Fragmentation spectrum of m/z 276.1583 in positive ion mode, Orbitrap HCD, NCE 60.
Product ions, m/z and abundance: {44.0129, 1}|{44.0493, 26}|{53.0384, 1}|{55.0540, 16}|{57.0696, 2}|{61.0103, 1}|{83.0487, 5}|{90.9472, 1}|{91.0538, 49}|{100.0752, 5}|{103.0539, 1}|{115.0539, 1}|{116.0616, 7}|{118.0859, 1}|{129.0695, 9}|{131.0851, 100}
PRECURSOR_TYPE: [M+H]+
What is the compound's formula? C16H21NO3
Main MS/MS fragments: 131.0851 C10H11+; 129.0695 C10H9+; 116.0616 C9H8+; 100.0752 C5H10NO+; 91.0538 C7H7+; 83.0487 C5H7O+; 55.0540 C4H7+; 44.0493 C2H6N+
Any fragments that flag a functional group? 91.0538 = benzyl/tropylium, 57.0696 = butyl cation
Canonical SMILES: CC(NC(=O)C1CCc2ccccc2C1)C(C)C(=O)O
